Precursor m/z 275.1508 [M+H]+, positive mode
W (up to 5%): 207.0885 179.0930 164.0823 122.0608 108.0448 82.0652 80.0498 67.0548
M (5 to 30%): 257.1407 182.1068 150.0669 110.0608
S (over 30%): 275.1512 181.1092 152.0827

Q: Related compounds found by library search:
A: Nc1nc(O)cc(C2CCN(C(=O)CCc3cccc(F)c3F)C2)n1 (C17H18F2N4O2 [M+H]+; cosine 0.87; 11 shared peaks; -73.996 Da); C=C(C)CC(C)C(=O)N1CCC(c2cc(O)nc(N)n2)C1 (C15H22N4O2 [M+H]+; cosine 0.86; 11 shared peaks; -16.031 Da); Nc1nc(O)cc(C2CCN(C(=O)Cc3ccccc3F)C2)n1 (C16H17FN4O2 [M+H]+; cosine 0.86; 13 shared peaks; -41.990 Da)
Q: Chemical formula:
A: C14H18N4O2
Q: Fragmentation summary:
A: 257.1407 C14H17N4O+; 181.1092 C8H13N4O+; 152.0827 C7H10N3O+; 150.0669 C7H8N3O+; 110.0608 C6H8NO+
Q: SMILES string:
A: Nc1nc(O)cc(C2CCN(C(=O)C3CC=CC3)C2)n1
Q: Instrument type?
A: Bruker timsTOF Pro 2
Q: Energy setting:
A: 20/40/60 eV combined
Q: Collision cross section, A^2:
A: 160.2
